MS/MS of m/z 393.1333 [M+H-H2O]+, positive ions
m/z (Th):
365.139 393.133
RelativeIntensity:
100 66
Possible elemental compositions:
C23H22O7 (+0.1 ppm), C10H20F5N8O2P (-0.3 ppm), C11H26Cl2F2N8S (+4.8 ppm); 97 CHNOPSFCl formulas within 5 ppm
Neutral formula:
C23H22O7
Label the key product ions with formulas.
365.139 C22H21O5+
What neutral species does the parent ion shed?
CO (carbon monoxide) to 365.139
How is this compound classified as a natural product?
Shikimates and Phenylpropanoids / Isoflavonoids / Rotenoids
Proposed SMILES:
COc1cc2c(cc1OC)C1(O)C(=O)c3ccc4c(c3OC1CO2)C=CC(C)(C)O4
Name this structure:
Tephrosin
Which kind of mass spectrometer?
Orbitrap ID-X
Collision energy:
NCE 20
